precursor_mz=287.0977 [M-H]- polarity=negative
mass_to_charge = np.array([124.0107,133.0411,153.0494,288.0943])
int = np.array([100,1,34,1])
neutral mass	288.1045
formula	C14H16N4OS
fragments	153.0494 C7H9N2S-, 124.0107 C5H4N2S-
smiles	CCSc1ccc(NC(=O)NCc2ccncc2)cn1
name	3-[6-(ethylsulfanyl)pyridin-3-yl]-1-[(pyridin-4-yl)methyl]urea
instrument	Bruker timsTOF Pro 2
collision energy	stepped 20/40/60 eV
ccs	174.6
